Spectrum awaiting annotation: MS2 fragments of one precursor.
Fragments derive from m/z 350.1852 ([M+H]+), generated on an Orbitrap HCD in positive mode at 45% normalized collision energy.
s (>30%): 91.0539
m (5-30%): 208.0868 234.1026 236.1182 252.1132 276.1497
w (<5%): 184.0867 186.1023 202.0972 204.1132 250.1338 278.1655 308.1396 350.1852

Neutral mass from [M+H]+: 350.1852 - 1.0073 = 349.1779 Da.
Filtering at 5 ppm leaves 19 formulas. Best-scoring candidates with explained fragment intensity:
C14H20FN9O +1.3 ppm, 94%
C11H21F2N9O2 -2.0 ppm, 98%
C21H23N3O2 -3.2 ppm, 100%
C12H25FN7O2P -3.5 ppm, 96%
Coverage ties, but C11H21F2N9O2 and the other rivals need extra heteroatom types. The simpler C21H23N3O2 is right (-3.2 ppm; RDBE 12).
Observed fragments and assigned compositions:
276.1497 C18H18N3+, loss of C3H6O2 (methyl acetate or propionic acid)
252.1132 C15H14N3O+, loss of C6H10O
236.1182 C15H14N3+, loss of C6H10O2
234.1026 C15H12N3+, loss of C6H12O2
208.0868 C13H10N3+, loss of C8H14O2
202.0972 C11H12N3O+, loss of C10H12O
91.0539 C7H7+, loss of C14H17N3O2; benzyl/tropylium
Everything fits CCOC(=O)c1nc(N(Cc2ccccc2)C(C)C)c2ccccc2n1, a C21H23N3O2 molecule.
